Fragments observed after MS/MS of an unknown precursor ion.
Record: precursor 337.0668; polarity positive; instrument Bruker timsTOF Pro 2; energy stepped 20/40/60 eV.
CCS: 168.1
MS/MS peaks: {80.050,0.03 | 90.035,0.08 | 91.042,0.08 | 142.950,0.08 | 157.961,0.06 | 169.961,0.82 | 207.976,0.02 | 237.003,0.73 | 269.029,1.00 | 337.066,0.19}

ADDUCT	[M+H]+
FORMULA	C14H17BrN4O
SMILES	COC1CC(c2ncc[nH]2)N(Cc2ccc(Br)cn2)C1
NAME	5-bromo-2-{[(4R)-2-(1H-imidazol-2-yl)-4-methoxypyrrolidin-1-yl]methyl}pyridine
